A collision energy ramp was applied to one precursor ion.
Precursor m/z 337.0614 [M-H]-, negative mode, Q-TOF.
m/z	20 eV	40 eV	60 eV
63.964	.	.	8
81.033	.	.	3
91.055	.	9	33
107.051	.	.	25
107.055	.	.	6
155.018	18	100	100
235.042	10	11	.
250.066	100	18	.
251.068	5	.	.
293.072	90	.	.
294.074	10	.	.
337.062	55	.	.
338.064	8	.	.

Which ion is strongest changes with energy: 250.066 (C11H12N3O2S-) at the low end, 155.018 (C7H7O2S-) at the high end.
FRAGMENTS: 293.072 C12H13N4O3S-; 250.066 C11H12N3O2S-; 155.018 C7H7O2S-; 107.051 C7H7O-; 91.055 C7H7-
FORMULA: C13H14N4O5S
SMILES: c1c(NS(=O)(=O)c2ccc(C(=O)O)c(C)c2)cnn1CC(N)=O
